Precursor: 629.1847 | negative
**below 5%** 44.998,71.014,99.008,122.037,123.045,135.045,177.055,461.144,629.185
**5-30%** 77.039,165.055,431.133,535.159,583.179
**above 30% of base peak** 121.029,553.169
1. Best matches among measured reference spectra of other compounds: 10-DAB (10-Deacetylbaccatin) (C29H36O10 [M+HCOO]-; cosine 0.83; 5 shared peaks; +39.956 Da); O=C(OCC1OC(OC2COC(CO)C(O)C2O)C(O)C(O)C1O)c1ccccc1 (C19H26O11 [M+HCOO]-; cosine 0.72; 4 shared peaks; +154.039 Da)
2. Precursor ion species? [M+HCOO]-
3. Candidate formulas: C24H41O10PS2 (-2.4 ppm), C27H30Cl2F4N6 (+3.4 ppm), C30H32O12 (-4.9 ppm); 371 CHNOPSFCl formulas within 5 ppm
4. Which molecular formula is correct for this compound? C30H32O12
5. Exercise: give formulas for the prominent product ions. 583.179 C30H31O12-, 553.169 C29H29O11-, 535.159 C29H27O10-, 431.133 C22H23O9-, 165.055 C9H9O3-, 121.029 C7H5O2-, 77.039 C6H5-
6. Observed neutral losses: CH2O2 (formic acid from the adduct) to 583.179
7. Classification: Lipids and lipid-like molecules > Prenol lipids > Terpene glycosides
8. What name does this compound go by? Benzoylpaeoniflorin
9. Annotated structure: CC12CC3(O)OC(O1)C1(COC(=O)c4ccccc4)C3CC21OC1OC(COC(=O)c2ccccc2)C(O)C(O)C1O
10. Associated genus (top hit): Paeonia
11. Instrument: Orbitrap ID-X, MSn scans merged into one pseudo-MS2
12. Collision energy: NCE 15/20/40/60 merged
